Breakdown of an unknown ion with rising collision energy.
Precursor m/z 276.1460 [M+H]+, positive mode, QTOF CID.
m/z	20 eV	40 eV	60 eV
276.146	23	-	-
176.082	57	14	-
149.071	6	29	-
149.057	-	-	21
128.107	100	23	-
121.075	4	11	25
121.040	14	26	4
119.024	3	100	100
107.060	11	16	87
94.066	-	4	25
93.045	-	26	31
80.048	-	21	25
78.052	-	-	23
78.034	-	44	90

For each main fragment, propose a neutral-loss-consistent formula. 128.107 C7H14NO+, 94.066 C6H8N+, 80.048 C5H6N+, 78.034 C5H4N+. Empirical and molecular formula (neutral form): C13H17N5O2. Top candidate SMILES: CCC1(C)CN(C(=O)c2ccc3nnnn3c2)CCO1.
